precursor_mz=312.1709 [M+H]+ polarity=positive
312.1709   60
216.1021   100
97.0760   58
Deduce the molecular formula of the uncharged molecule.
C18H21N3O2
Rings/DBs:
10
Report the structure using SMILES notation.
CCc1ccc(N2C(=O)CC(Cn3nc(C)cc3C)C2=O)cc1
Instrument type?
Orbitrap ID-X
CE:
NCE 20%
